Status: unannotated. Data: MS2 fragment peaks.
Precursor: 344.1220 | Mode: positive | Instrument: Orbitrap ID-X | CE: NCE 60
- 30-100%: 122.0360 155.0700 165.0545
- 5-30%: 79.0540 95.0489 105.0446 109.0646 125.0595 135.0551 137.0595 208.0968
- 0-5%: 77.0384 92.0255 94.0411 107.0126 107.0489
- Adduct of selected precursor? [M+H]+
- What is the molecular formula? C15H16F3N3O3
- Elucidated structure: COc1cc(OC)cc(C(=O)NCCn2ccc(C(F)(F)F)n2)c1
